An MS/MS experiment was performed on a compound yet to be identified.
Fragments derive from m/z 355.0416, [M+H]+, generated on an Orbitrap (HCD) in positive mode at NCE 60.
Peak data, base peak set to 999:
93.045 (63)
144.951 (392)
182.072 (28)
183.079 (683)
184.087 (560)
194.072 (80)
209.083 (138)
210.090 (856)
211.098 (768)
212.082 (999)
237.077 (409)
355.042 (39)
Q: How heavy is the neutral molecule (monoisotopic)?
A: 354.0342
Q: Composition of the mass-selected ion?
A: C17H12ClN4OS+
Q: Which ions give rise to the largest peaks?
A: 237.077 C13H9N4O+, 211.098 C12H11N4+, 144.951 C5H2ClOS+
Q: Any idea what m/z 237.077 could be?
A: C13H9N4O+
Q: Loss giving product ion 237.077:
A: C4H3ClS
Q: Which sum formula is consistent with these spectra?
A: C17H11ClN4OS
Q: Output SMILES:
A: O=C(Nc1ccc(-c2nc3ccncc3[nH]2)cc1)c1csc(Cl)c1
